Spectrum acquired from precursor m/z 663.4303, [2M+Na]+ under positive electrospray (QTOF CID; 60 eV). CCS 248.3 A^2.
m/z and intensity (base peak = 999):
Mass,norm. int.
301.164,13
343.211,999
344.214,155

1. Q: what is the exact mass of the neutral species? 320.2212
2. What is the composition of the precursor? C34H56N8NaO4+
3. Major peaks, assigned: 343.211 C17H28N4NaO2+
4. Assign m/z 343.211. C17H28N4NaO2+
5. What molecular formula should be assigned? C17H28N4O2
6. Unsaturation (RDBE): 6
7. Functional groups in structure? amide; methoxy; tertiary amine; pyrrolidine; pyrazole
8. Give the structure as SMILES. COC1CC(C(=O)N2CCCC2)N(Cc2cnn(C(C)C)c2)C1
